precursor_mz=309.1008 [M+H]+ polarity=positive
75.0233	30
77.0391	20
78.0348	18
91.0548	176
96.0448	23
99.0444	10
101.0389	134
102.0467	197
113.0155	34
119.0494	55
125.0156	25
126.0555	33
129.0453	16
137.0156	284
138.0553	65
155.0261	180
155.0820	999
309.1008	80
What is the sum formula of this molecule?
C15H17ClN2O3
Formula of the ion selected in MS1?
C15H18ClN2O3+
Key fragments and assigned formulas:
155.0820 C7H11N2O2+; 155.0261 C8H8ClO+; 138.0553 C7H8NO2+; 137.0156 C8H6Cl+; 119.0494 C8H7O+; 102.0467 C8H6+; 101.0389 C8H5+; 91.0548 C7H7+
How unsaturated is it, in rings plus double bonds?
8
Proposed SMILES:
OCC(NCc1noc2c1COCC2)c1cccc(Cl)c1
Name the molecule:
2-(3-chlorophenyl)-2-[({4H,6H,7H-pyrano[3,4-d][1,2]oxazol-3-yl}methyl)amino]ethan-1-ol
Instrument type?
Bruker timsTOF Pro 2
Collision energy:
20/40/60 eV combined
CCS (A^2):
175.1
